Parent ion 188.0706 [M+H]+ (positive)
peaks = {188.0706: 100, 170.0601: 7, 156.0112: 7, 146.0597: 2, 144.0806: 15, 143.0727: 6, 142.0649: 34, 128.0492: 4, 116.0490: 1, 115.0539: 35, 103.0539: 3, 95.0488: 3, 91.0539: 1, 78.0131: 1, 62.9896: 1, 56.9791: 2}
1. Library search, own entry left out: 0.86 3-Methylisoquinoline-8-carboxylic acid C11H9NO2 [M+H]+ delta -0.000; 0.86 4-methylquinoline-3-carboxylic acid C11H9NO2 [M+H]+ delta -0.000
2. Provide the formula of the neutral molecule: C11H9NO2
3. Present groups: carboxylic acid; benzene ring; pyridine
4. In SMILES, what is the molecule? Cc1nc2ccccc2cc1C(=O)O
5. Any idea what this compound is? 2-Methylquinoline-3-carboxylic acid
6. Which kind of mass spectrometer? Orbitrap ID-X
7. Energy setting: merged NCE 20/45/60
